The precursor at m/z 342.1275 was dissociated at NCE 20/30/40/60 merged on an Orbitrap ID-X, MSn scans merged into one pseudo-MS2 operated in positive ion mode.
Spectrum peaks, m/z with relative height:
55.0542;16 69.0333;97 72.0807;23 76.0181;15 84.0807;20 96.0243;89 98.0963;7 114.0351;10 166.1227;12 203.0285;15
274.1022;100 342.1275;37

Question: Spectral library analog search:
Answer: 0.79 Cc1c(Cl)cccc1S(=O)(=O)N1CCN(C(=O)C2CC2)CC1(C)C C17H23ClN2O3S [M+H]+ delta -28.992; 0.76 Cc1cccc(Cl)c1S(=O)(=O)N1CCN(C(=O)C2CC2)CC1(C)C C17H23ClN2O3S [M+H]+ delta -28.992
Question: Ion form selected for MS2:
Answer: [M+H]+
Question: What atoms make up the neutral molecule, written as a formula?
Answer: C15H20FN3O3S
Question: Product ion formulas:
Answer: 274.1022 C11H17FN3O2S+, 203.0285 C7H8FN2O2S+, 96.0243 C5H3FN+, 84.0807 C5H10N+, 76.0181 C5H2N+, 72.0807 C4H10N+, 69.0333 C4H5O+, 55.0542 C4H7+
Question: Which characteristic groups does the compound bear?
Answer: amide; sulfonamide; pyridine; piperazine; aryl fluoride
Question: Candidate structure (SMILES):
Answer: CC1(C)CN(C(=O)C2CC2)CCN1S(=O)(=O)c1cncc(F)c1
Question: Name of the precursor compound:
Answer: 4-cyclopropanecarbonyl-1-[(5-fluoropyridin-3-yl)sulfonyl]-2,2-dimethylpiperazine
